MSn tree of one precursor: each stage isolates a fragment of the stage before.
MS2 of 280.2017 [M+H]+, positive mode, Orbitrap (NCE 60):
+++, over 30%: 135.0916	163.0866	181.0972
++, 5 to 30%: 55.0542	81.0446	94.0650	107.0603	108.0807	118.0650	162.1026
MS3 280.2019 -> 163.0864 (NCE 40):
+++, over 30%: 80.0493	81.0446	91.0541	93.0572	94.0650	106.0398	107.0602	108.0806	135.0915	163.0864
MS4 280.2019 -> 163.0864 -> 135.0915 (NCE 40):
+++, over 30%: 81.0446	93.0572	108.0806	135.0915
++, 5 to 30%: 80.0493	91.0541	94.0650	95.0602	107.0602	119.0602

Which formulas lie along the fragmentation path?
C15H26N3O2+ -(C6H15NO)-> C9H11N2O+ -(CO)-> C8H11N2+
Question: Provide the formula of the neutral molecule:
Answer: C15H25N3O2
Question: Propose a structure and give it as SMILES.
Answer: CCC(C)C(CO)NC(=O)c1n[nH]c2c1CCCCC2
